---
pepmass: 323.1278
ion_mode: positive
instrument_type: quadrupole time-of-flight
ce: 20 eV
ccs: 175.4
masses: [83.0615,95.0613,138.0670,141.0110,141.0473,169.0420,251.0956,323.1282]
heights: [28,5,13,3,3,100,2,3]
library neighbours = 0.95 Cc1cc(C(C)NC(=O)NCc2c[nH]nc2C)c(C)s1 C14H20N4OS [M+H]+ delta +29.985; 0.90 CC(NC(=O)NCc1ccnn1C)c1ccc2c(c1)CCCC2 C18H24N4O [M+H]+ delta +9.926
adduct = [M+H]+
neutral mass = 322.1197
formula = C15H19ClN4O2
fragments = 169.0420 C9H10ClO+, 138.0670 C6H8N3O+, 95.0613 C5H7N2+, 83.0615 C4H7N2+
groups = urea, benzene ring, pyrazole, aryl chloride
smiles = CCOc1cc(Cl)ccc1CNC(=O)NCc1cnn(C)c1
name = 1-[(4-chloro-2-ethoxyphenyl)methyl]-3-[(1-methyl-1H-pyrazol-4-yl)methyl]urea
